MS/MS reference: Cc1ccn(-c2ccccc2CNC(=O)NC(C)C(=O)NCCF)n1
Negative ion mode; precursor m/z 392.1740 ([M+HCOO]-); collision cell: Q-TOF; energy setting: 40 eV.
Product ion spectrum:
tall at m/z 113.0711 [C5H9N2O-], 133.0783 [C5H10FN2O-], 283.1202 [C15H15N4O2-].
medium at m/z 116.0504 [C8H6N-], 130.0660, 139.0514 [C6H7N2O2-], 296.1493 [C16H18N5O-].
short at m/z 159.0581 [C6H8FN2O2-].
Ion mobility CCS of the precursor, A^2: 195.1
